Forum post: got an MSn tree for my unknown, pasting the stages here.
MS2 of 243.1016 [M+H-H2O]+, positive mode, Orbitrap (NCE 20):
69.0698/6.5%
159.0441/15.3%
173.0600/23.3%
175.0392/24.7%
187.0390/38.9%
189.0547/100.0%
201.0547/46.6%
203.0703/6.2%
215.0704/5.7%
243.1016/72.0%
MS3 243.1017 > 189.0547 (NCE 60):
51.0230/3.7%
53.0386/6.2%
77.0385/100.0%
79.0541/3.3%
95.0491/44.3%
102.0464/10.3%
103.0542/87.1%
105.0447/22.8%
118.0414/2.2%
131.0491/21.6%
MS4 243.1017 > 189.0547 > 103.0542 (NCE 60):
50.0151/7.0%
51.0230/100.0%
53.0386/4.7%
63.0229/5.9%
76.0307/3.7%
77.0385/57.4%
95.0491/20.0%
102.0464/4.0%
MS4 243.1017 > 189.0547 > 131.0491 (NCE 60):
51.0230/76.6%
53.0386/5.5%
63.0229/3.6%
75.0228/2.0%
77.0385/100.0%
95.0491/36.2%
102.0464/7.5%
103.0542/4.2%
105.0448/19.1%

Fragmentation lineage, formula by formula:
C15H15O3+ -(C4H6)-> C11H9O3+ -(C3H2O3)-> C8H7+
C15H15O3+ -(C4H6)-> C11H9O3+ -(C2H2O2)-> C9H7O+
- Proposed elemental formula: C15H16O4
- Top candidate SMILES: c12oc(=O)ccc1ccc(OC)c2CC(O)C(=C)C
- What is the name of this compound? Auraptenol
